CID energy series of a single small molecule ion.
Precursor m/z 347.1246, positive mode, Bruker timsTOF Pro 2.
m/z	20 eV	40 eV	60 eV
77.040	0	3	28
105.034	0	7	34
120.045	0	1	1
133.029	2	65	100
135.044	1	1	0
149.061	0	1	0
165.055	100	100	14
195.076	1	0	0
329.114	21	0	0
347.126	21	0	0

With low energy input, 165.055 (C9H9O3+) is the prominent product ion; with high energy input, 133.029 (C8H5O2+) is.
1. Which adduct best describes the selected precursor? [M+H]+
2. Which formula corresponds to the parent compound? C17H18N2O6
3. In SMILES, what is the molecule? COc1ccc(CNC(=O)c2ncoc2C2CCCO2)cc1C(=O)O
